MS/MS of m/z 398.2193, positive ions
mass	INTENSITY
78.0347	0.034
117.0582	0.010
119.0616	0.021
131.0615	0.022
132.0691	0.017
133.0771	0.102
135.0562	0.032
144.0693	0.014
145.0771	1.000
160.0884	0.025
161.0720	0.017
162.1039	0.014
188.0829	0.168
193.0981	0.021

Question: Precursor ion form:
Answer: [M+H]+
Question: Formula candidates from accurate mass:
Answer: C15H33Cl2N7O (-0.9 ppm), C21H27N5O3 (+1.6 ppm), C13H28FN7O6 (+8.8 ppm); 55 CHNOPSFCl formulas within 10 ppm
Question: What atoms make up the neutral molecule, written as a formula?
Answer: C21H27N5O3
Question: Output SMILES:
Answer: COCCn1nc2c(c1C(=O)NCc1c(C)nc3ccccn13)CC(C)OC2C
Question: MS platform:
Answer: Bruker timsTOF Pro 2
Question: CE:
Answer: 60 eV
Question: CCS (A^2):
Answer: 201.4
